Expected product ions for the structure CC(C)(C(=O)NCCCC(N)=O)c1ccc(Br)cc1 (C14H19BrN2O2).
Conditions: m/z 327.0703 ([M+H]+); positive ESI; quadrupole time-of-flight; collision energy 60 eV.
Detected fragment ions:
78.047 <56>  86.060 <322>  89.039 <85>
90.046 <130>  91.054 <62>  115.054 <87>
117.070 <1000>  118.078 <551>  168.966 <700>
196.998 <83>
CCS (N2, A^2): 170.7
